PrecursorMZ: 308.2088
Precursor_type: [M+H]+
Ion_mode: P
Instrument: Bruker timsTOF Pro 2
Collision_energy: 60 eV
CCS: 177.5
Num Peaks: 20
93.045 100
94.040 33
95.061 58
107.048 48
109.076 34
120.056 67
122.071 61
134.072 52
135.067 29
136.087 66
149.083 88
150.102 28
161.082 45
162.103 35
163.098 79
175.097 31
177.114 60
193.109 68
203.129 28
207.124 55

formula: C15H25N5O2
fragments: 193.109 C9H13N4O+; 163.098 C8H11N4+; 149.083 C7H9N4+; 136.087 C7H10N3+; 120.056 C6H6N3+
smiles: CC1CN(c2ccnc(N3CCOCC3)n2)CCN1CCO
name: 2-{2-methyl-4-[2-(morpholin-4-yl)pyrimidin-4-yl]piperazin-1-yl}ethan-1-ol
